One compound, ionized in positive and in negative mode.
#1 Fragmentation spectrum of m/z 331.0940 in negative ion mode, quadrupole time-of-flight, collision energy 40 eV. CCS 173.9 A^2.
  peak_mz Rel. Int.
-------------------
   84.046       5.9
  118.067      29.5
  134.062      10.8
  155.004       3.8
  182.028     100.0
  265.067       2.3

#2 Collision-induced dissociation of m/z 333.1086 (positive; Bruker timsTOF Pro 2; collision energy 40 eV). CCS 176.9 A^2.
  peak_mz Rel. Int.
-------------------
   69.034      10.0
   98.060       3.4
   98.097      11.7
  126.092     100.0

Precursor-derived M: 332.1013 from 331.0940 as [M-H]-, 332.1013 from 333.1086 as [M+H]+.
1. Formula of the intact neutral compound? C14H18F2N2O3S
2. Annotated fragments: from the [M-H]- precursor, 182.028 C8H8NO2S-, 118.067 C8H8N-, 84.046 C4H6NO-
3. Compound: 1-{2-[(4-difluoromethanesulfonylphenyl)amino]propyl}pyrrolidin-2-one
4. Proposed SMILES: c1(S(=O)(=O)C(F)F)ccc(NC(C)CN2CCCC2=O)cc1
